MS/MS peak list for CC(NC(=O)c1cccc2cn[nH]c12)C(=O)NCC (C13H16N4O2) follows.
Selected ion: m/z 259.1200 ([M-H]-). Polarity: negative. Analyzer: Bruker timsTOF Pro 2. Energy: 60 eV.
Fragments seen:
	90.037 11
	114.023 2
	115.030 15
	116.038 14
	117.046 100
	142.041 13
